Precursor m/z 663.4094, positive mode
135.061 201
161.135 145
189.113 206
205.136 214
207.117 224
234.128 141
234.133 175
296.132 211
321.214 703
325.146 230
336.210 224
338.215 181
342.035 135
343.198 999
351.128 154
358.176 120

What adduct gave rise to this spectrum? [2M+Na]+. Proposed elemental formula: C18H28N2O3. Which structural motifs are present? alcohol; urea; benzene ring; morpholine. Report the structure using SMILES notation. CCc1ccc(C(NC(=O)N2CCOC(CO)C2)C(C)C)cc1. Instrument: Bruker timsTOF Pro 2. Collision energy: 20/40/60 eV combined. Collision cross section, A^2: 246.4.
